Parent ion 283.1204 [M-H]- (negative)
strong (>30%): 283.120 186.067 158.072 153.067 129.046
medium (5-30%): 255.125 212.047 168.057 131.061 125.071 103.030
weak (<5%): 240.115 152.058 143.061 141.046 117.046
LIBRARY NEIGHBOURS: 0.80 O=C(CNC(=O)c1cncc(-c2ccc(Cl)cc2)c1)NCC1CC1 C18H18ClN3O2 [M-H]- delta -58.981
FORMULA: C15H16N4O2
FRAGMENTS: 212.047 C11H6N3O2-, 186.067 C10H8N3O-, 168.057 C10H6N3-, 158.072 C9H8N3-, 153.067 C7H9N2O2-, 131.061 C8H7N2-, 129.046 C8H5N2-, 125.071 C6H9N2O-
NAME: N-(cyclopropylmethyl)-2-[(1,6-naphthyridin-2-yl)formamido]acetamide
SMILES: n1c(C(=O)NCC(=O)NCC2CC2)ccc2cnccc12
INSTRUMENT: Bruker timsTOF Pro 2
COLLISION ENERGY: 20/40/60 eV combined
CCS: 172.2
